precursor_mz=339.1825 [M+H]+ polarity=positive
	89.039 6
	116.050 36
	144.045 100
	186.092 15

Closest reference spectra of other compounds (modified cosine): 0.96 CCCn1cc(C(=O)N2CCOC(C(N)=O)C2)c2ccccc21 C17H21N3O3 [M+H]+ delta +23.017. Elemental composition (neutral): C19H22N4O2. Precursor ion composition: C19H23N4O2+. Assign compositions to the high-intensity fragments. 186.092 C12H12NO+, 144.045 C9H6NO+, 116.050 C8H6N+. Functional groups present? amide; benzene ring; indole; pyrrolidine. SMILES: CCCn1cc(C(=O)N2CCCC2c2noc(C)n2)c2ccccc21. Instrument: Bruker timsTOF Pro 2. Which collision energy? 60 eV. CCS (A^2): 182.7.
